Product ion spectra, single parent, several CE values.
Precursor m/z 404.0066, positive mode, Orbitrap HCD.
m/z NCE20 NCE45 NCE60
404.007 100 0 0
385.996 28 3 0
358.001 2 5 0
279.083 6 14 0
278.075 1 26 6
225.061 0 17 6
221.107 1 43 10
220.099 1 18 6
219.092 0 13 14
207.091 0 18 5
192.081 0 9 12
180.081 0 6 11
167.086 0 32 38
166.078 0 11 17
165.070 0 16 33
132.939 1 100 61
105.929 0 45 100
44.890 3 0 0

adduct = [M+H]+
formula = C17H14BrN3O2S
smiles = O=C(O)CSc1nnc(Br)n1-c1ccc(C2CC2)c2ccccc12
name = Lesinurad
